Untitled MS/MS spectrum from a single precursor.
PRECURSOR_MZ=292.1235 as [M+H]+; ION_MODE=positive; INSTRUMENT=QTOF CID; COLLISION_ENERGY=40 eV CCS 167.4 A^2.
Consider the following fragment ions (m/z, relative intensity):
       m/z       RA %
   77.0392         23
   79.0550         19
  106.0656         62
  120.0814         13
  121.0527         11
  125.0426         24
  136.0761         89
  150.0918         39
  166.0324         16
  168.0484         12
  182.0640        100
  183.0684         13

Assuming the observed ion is [M+H]+, M is 292.1235 - 1.0073 = 291.1162 Da.
Formula: C13H17N5OS, +2.9 ppm, RDBE 8 (one of 26 candidates at 10 ppm).
Going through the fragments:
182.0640 C9H12NOS+, loss of C4H6N4
166.0324 C8H8NOS+, loss of C5H10N4
150.0918 C9H12NO+, loss of C4H6N4S
136.0761 C8H10NO+, loss of C5H8N4S
106.0656 C7H8N+, loss of C6H10N4OS
Substructure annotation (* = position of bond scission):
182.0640 *SCc1ncc(C)c(OC)c1C
150.0918 *Cc1ncc(C)c(OC)c1C
136.0761 *c1ncc(C)c(OC)c1C
106.0656 *c1ncc(C)c(*)c1C
The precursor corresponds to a C13H17N5OS species with structure n1nnn(C2CC2)c1SCc1ncc(C)c(OC)c1C.
